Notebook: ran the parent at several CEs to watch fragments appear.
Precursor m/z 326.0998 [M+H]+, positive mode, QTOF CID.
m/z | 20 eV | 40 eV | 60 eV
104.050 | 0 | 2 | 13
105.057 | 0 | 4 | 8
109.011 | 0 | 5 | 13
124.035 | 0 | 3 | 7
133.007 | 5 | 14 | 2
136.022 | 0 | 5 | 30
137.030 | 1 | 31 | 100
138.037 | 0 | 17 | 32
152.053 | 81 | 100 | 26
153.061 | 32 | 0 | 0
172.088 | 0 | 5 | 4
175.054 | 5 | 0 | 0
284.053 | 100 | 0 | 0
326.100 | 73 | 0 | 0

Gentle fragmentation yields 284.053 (C11H14N3O2S2+) as the main ion, while stronger fragmentation makes 137.030 (C7H7NS+) the main ion.
1. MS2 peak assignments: 284.053 C11H14N3O2S2+, 153.061 C8H11NS+, 152.053 C8H10NS+, 138.037 C7H8NS+, 137.030 C7H7NS+, 136.022 C7H6NS+, 133.007 C3H5N2O2S+, 109.011 C6H5S+
2. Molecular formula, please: C14H19N3O2S2
3. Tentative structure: CSc1ccc(N(C)S(=O)(=O)c2cnn(C(C)C)c2)cc1
